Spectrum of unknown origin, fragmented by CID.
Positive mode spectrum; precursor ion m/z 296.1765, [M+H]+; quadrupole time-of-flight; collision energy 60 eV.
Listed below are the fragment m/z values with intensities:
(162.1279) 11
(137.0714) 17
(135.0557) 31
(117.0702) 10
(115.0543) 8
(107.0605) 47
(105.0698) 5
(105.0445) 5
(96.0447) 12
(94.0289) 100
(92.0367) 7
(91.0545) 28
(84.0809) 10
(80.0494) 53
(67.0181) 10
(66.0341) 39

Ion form [M+H]+; neutral M computed as 296.1765 - 1.0073 = 295.1692.
Candidates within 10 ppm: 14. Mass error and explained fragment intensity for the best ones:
C15H22FN3O2 -1.3 ppm, 100%
C18H21N3O +2.6 ppm, 100%
C15H25N3OS -8.8 ppm, 100%
Result: C18H21N3O (+2.6 ppm, RDBE 10). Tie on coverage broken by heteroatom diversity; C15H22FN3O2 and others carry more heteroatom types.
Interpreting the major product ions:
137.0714 C7H9N2O+, loss of C11H13N
135.0557 C7H7N2O+, loss of C11H15N
107.0605 C6H7N2+, loss of C12H15NO
96.0447 C5H6NO+, loss of C13H16N2
91.0545 C7H7+, loss of C11H15N3O; benzyl/tropylium
80.0494 C5H6N+, loss of C13H16N2O
66.0341 C4H4N+, loss of C14H18N2O
Identified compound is 2,4-dimethyl-5-(4-phenylpiperidine-1-carbonyl)pyrimidine; C18H21N3O; Cc1ncc(C(=O)N2CCC(c3ccccc3)CC2)c(C)n1
